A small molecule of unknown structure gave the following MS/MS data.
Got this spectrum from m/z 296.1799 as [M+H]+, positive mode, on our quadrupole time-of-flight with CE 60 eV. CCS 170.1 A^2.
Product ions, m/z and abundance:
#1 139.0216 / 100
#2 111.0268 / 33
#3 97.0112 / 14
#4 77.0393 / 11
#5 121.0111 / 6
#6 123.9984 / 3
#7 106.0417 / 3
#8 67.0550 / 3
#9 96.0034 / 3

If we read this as [M+H]+, the neutral should be 296.1799 - 1.0073 = 295.1726 Da.
formula_candidates=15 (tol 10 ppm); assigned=C15H25N3OS; error=+2.7 ppm; rdbe=5
Given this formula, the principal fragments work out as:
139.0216 C7H7OS+, loss of C8H19N3
121.0111 C7H5S+, loss of C8H21N3O
111.0268 C6H7S+, loss of C9H19N3O
97.0112 C5H5S+, loss of C10H21N3O
Candidate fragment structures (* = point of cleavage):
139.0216 *C(=O)c1sccc1CC
111.0268 *c1sccc1CC
97.0112 *Cc1ccsc1*
Hence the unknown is N(CCCN1CCN(C)CC1)C(=O)c1sccc1CC, corresponding to C15H25N3OS.
